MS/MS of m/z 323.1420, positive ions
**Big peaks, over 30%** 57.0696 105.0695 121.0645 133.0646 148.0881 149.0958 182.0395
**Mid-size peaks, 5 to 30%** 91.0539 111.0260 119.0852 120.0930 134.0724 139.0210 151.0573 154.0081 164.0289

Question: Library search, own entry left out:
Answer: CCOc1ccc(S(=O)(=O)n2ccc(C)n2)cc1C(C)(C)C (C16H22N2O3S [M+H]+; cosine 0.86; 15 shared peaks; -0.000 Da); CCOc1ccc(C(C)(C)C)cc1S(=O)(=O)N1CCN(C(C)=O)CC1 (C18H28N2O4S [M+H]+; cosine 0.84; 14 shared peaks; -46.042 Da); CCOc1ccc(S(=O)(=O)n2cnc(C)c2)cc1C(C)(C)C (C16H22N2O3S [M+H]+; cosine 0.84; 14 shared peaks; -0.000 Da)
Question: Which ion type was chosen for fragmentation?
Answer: [M+H]+
Question: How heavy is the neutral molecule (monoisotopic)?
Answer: 322.1351
Question: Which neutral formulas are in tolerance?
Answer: C16H22N2O3S (-1.2 ppm), C10H21F3N2O6 (-1.4 ppm), C24H18O (-3.2 ppm), C8H21ClF2N6O3 (+4.8 ppm); 23 CHNOPSFCl formulas within 5 ppm
Question: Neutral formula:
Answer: C16H22N2O3S
Question: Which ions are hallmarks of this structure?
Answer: 57.0696 = butyl cation
Question: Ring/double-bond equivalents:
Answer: 7
Question: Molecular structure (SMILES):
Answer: CCOc1ccc(C(C)(C)C)cc1S(=O)(=O)n1ccc(C)n1
Question: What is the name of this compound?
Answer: 1-(5-tert-butyl-2-ethoxyphenyl)sulfonyl-3-methylpyrazole
Question: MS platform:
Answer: Orbitrap ID-X
Question: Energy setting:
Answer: NCE 60
